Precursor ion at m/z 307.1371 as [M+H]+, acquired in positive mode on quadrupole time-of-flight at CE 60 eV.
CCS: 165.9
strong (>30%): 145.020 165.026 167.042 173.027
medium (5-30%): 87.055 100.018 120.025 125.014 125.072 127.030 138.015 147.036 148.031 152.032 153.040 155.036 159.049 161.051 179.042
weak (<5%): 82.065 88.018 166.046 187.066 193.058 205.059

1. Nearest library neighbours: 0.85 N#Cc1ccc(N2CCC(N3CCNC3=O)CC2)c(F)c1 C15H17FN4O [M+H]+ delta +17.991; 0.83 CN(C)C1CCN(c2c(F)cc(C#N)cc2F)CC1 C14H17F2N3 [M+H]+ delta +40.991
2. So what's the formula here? C15H16F2N4O
3. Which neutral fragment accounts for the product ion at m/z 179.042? C6H12N2O
4. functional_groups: aniline nitrogen, nitrile, urea, benzene ring, piperidine, aryl fluoride
5. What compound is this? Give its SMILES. N#Cc1cc(F)c(N2CCC(N3CCNC3=O)CC2)c(F)c1
